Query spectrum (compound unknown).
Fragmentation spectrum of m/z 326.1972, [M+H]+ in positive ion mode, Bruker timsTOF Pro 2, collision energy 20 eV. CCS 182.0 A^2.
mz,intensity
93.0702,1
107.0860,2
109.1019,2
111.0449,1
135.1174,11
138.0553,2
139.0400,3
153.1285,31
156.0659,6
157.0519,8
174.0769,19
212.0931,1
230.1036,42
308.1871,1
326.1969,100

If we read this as [M+H]+, the neutral should be 326.1972 - 1.0073 = 325.1899 Da.
Candidate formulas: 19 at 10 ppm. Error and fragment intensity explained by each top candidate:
C10H27N7O3S +1.0 ppm, 73%
C18H23N5O -1.0 ppm, 92%
C17H27NO5 +3.1 ppm, 94%
C15H29F2NO2S +3.7 ppm, 81%
C18H28FNOS +7.3 ppm, 84%
With C17H27NO5, the peak at m/z 156.0659 becomes C7H10NO3+; with C18H23N5O it stays unassigned.
Fragment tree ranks C17H27NO5 first (+3.1 ppm, RDBE 5).
Product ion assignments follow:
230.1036 C10H16NO5+, loss of C7H12
174.0769 C7H12NO4+, loss of C10H16O
157.0519 C10H7NO+, loss of C7H21O4
156.0659 C7H10NO3+, loss of C10H18O2
153.1285 C10H17O+, loss of C7H11NO4
139.0400 C7H7O3+, loss of C10H21NO2
135.1174 C10H15+, loss of C7H13NO5
Substructure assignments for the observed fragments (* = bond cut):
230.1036 *OCCC(*)NC(=O)C1=CC(O)C(O)C(O)C1
174.0769 *NC(=O)C1=CC(O)C(O)C(O)C1
153.1285 *C1CCOC2(CCCCC2)C1
All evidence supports C17H27NO5 with the connectivity O=C(NC1CCOC2(CCCCC2)C1)C1=CC(O)C(O)C(O)C1.
